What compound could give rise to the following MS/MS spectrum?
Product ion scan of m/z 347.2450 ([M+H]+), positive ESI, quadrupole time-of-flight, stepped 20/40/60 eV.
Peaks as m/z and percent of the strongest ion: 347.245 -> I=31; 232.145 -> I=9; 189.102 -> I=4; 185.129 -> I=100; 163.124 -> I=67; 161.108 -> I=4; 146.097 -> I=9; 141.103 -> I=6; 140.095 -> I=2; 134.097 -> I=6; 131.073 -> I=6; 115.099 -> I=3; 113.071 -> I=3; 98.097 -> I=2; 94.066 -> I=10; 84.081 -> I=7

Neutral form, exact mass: 346.2369
Precursor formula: C19H31N4O2+
Which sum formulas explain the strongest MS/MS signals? 232.145 C13H18N3O+; 185.129 C9H17N2O2+; 163.124 C10H15N2+; 146.097 C10H12N+; 134.097 C9H12N+; 131.073 C9H9N+; 94.066 C6H8N+; 84.081 C5H10N+
What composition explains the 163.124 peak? C10H15N2+
Fragment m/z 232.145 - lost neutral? C6H13NO
Elemental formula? C19H30N4O2
Unsaturation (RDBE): 7
Detected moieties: tertiary amine; urea; pyridine; morpholine; pyrrolidine
Top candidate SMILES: Cc1cccc(C2CCCN2C(=O)NCCN2CCOC(C)(C)C2)n1
So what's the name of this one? N-[2-(2,2-dimethylmorpholin-4-yl)ethyl]-2-(6-methylpyridin-2-yl)pyrrolidine-1-carboxamide
